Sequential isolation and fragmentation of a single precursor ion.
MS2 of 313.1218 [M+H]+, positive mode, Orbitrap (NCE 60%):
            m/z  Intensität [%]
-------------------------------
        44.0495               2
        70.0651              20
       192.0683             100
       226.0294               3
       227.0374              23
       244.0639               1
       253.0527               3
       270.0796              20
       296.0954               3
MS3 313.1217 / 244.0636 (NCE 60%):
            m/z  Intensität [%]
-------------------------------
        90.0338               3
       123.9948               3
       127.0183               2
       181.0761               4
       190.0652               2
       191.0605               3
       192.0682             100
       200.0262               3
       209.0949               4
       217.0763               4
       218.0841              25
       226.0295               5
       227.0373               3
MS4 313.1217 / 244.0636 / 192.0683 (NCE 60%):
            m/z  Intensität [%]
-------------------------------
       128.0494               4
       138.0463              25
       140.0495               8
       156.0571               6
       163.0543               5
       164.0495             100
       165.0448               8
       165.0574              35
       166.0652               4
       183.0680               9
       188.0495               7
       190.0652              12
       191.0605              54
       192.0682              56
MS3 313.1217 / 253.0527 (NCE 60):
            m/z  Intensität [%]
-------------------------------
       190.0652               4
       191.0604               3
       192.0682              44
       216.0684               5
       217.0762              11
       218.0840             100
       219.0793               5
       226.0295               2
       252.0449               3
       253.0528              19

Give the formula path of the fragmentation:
C17H18ClN4+, minus C4H7N gives C13H11ClN3+, minus ClH3N gives C13H8N2+
C17H18ClN4+, minus C2H8N2 gives C15H10ClN2+
Formula: C17H17ClN4
Smiles: Clc1ccc2c(c1)N=C(N1CCNCC1)c1ccccc1N2
Name: N-Desmethylclozapine
